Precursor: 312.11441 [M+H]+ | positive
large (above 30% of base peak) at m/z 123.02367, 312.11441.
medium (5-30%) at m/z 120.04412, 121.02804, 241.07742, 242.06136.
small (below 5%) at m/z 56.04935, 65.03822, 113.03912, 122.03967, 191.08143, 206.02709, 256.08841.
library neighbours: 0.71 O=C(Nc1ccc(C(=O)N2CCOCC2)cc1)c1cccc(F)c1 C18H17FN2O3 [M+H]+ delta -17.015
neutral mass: 311.1070
candidate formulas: C17H14FN3O2 (+0.4 ppm), C10H14FN9S (-1.8 ppm), C20H13N3O (+4.1 ppm), C12H14F5N3O (+4.6 ppm), C15H19FNO3P (-4.9 ppm); 22 CHNOPSFCl formulas within 5 ppm
formula: C17H14FN3O2
fragments: 123.02367 C7H4FO+; 120.04412 C7H6NO+
smiles: CCc1nnc(-c2ccc(NC(=O)c3ccc(F)cc3)cc2)o1
instrument: Orbitrap ID-X
collision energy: merged NCE 20/45/60
